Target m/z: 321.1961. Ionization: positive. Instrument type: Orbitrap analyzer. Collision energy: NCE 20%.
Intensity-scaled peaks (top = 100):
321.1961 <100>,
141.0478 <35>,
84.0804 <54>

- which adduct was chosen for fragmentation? [M+H-H2O]+
- State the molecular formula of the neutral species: C21H26N2O2
- Assigned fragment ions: 84.0804 C5H10N+
- What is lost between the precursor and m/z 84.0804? C16H15NO
- Indicative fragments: 84.0804 = tetrahydropyridinium (piperidine type)
- What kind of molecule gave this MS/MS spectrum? Benzenoids > Benzene and substituted derivatives > Diphenylmethanes
- Translate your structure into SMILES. Cc1cccc(C(O)(C(=O)NN2CCCCC2)c2cccc(C)c2)c1
- Identified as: 2-hydroxy-2,2-bis(3-methylphenyl)-N-(1-piperidinyl)acetamide
